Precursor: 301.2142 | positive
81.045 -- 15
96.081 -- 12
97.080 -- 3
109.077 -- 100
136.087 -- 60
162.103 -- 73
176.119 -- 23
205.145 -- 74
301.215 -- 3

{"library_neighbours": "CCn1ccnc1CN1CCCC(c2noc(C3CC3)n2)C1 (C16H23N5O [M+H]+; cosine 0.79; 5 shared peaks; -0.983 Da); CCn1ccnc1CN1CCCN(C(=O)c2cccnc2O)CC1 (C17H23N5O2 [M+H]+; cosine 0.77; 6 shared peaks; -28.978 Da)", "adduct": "[M+H]+", "formula": "C16H24N6", "fragments": "205.145 C11H17N4+; 162.103 C9H12N3+; 109.077 C6H9N2+", "rdbe": "8", "smiles": "C1Cc2nnc(C3CCCN(Cc4nccn4CC)C3)n2C1", "instrument": "Bruker timsTOF Pro 2", "collision_energy": "40 eV", "ccs": "170.7"}
